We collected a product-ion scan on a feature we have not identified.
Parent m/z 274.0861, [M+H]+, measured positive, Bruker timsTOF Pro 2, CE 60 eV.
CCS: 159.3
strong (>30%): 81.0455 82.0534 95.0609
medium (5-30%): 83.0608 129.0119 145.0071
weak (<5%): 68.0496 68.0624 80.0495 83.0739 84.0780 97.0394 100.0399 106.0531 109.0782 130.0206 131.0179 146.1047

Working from [M+H]+: M = 274.0861 - 1.0073 = 273.0788 Da.
Mass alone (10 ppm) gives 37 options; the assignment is C10H15N3O4S, error +1.8 ppm, RDBE 5.
Diagnostic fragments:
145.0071 C4H5N2O2S+, loss of C6H11NO2
129.0119 C4H5N2OS+, loss of C6H11NO3
83.0739 C5H9N+, loss of C5H7N2O4S
83.0608 C4H7N2+, loss of C6H9NO4S
82.0534 C4H6N2+, loss of C6H10NO4S
81.0455 C4H5N2+, loss of C6H11NO4S
Explained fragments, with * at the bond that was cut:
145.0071 *S(=O)(=O)c1cnn(C)c1
83.0739 *N(CC)C1(*)CC1
83.0608 *c1cnn(C)c1
82.0534 *c1cnn(C)c1
The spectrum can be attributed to 1-(N-ethyl-1-methyl-1H-pyrazole-4-sulfonamido)cyclopropane-1-carboxylic acid, C10H15N3O4S, CCN(C1(C(=O)O)CC1)S(=O)(=O)c1cnn(C)c1.
